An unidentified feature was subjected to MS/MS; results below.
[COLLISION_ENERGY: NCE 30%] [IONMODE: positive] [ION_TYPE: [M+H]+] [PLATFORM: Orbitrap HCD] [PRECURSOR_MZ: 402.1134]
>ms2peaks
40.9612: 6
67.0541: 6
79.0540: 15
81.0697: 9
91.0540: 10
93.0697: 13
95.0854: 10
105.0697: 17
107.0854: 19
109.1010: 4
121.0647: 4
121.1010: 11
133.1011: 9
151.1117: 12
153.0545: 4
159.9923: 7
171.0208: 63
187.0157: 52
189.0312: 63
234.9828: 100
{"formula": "C18H24ClNO5S", "smiles": "COc1cc(Cl)c(S(=O)(=O)N2CC3(CCOCC3)C2C2CC2)cc1OC"}
